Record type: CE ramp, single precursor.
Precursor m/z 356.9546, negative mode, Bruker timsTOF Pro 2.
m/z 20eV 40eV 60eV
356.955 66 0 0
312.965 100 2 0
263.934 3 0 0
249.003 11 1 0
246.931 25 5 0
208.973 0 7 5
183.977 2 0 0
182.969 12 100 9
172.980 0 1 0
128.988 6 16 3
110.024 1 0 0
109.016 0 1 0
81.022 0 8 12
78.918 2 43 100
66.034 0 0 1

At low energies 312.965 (C11H10BrN2O2S-) dominates the spectrum; 78.918 (Br-) does so at high energies.
Q: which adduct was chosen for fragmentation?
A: [M-H]-
Q: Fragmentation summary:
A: 312.965 C11H10BrN2O2S-; 246.931 C7H6BrNO2S-; 128.988 C4H3NO2S-; 81.022 C4H3NO-; 78.918 Br-
Q: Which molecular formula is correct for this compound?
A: C12H11BrN2O4S
Q: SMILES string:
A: Cc1cc(NS(=O)(=O)c2c[nH]c(C(=O)O)c2)ccc1Br
